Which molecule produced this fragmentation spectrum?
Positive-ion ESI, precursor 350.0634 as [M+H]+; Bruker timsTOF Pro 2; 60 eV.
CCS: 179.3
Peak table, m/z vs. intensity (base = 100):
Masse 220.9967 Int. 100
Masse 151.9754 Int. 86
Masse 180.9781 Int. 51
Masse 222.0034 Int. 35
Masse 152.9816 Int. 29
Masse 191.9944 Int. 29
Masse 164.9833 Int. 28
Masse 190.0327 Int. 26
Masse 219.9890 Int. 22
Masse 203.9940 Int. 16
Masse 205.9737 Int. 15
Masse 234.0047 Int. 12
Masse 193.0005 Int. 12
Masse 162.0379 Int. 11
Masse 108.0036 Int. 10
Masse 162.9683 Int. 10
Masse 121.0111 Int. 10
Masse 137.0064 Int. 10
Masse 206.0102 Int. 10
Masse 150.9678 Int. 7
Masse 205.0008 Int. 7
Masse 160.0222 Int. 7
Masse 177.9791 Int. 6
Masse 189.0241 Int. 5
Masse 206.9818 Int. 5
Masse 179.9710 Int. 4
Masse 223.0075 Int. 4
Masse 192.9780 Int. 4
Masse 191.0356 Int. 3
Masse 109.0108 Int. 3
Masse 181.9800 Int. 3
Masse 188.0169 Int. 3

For [M+H]+ the neutral molecule weighs 350.0634 - 1.0073 = 349.0561.
107 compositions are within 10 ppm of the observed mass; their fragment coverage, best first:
C15H15N3O3S2 +1.8 ppm, 84%
C12H16FN3O4S2 -1.4 ppm, 82%
C11H11F3N5O3P +2.8 ppm, 81%
C13H20NO4PS2 -2.9 ppm, 79%
Note: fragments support C15H15N3O3S2 best. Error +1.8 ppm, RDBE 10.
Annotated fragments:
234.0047 C11H8NOS2+, loss of C4H8N2O2
220.9967 C10H7NOS2+, loss of C5H9N2O2
219.9890 C10H6NOS2+, loss of C5H10N2O2
206.9818 C9H5NOS2+, loss of C6H11N2O2
206.0102 C10H8NS2+, loss of C5H8N2O3
205.9737 C9H4NOS2+, loss of C6H12N2O2
203.9940 C10H6NS2+, loss of C5H10N2O3
191.9944 C9H6NS2+, loss of C6H10N2O3
177.9791 C8H4NS2+, loss of C7H12N2O3
Fragment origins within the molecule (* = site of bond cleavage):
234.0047 *COc1cc2sc(C)nc2c2sccc12
220.9967 *Oc1cc2sc(C)nc2c2sccc12
219.9890 *Oc1cc2sc(C)nc2c2sccc12
206.9818 *Oc1cc2sc(*)nc2c2sccc12
These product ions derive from C(C)(NC(=O)COc1cc2sc(C)nc2c2sccc12)C(N)=O, molecular formula C15H15N3O3S2.
